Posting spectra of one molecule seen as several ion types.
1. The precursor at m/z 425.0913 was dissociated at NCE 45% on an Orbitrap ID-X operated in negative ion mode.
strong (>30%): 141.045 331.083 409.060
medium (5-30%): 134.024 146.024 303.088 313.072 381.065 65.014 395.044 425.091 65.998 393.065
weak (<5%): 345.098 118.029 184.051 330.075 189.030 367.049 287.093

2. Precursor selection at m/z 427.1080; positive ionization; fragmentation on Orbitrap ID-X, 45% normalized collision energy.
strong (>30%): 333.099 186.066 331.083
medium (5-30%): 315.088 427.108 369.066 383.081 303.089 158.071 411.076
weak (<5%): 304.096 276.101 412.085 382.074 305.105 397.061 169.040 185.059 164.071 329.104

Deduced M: 426.0986 from 425.0913 as [M-H]-, 426.1007 from 427.1080 as [M+H]+.
Q: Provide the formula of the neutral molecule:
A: C20H18N4O5S
Q: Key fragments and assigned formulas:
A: from the [M-H]- precursor, 409.060 C19H13N4O5S-; 381.065 C18H13N4O4S-; 331.083 C18H11N4O3-; 313.072 C18H9N4O2-; 303.088 C17H11N4O2-
Q: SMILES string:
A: c1(OC)cccc(-c2nc3c(c(S(C)(=O)=O)nn3-c3ccccc3)c(=O)[nH]2)c1OC
Q: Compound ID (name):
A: 6-(2,3-dimethoxyphenyl)-3-(methylsulfonyl)-1-phenyl-1,5-dihydro-4H-pyrazolo[3,4-d]pyrimidin-4-one
